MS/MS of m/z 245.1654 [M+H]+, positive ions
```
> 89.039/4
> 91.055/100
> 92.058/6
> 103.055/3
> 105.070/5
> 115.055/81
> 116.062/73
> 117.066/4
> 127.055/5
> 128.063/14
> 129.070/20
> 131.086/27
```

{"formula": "C15H20N2O", "smiles": "C(=C)CN(C)C(=O)NC1CCc2c(C)cccc21", "name": "3-methyl-1-(4-methyl-2,3-dihydro-1H-inden-1-yl)-3-(prop-2-en-1-yl)urea", "instrument": "Bruker timsTOF Pro 2", "collision_energy": "60 eV", "ccs": "156.4"}
